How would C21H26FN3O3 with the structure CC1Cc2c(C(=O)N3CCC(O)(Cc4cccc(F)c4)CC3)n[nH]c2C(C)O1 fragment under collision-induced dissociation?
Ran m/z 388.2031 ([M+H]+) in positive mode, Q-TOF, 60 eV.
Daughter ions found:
[77.0398, 3], [109.0459, 7] [C7H6F+], [135.0559, 100] [C7H7N2O+], [147.0616, 3] [C10H8F+], [179.0823, 75]
CCS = 197.4
